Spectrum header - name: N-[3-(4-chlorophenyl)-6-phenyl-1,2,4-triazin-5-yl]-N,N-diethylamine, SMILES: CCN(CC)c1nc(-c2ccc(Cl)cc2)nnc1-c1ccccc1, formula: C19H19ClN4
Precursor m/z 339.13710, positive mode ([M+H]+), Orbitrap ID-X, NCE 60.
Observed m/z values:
43.02898:36 71.06010:42 72.08051:18[C4H10N+] 99.09138:28 104.04918:45 119.06014:13 138.01024:100 153.02106:10 233.09471:11[C15H11N3+] 256.06345:67 268.06369:11[C15H11ClN3+] 283.07446:12[C15H12ClN4+] 309.09024:7[C17H14ClN4+] 311.10586:32[C17H16ClN4+] 323.10565:10[C18H16ClN4+] 339.13648:13[C19H20ClN4+]
